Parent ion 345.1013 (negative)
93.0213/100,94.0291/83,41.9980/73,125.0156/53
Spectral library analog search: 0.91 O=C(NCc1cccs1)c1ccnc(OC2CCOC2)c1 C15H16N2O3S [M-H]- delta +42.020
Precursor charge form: [M-H]-
Best-fit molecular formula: C18H19ClN2O3
Annotate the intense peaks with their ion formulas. 41.9980 CNO-
What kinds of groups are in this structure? amide, benzene ring, pyridine, aryl chloride
Which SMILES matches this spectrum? C1OCCC1Oc1cc(C(=O)NCCc2ccc(Cl)cc2)ccn1
Instrument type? Orbitrap ID-X
Collision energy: NCE 60
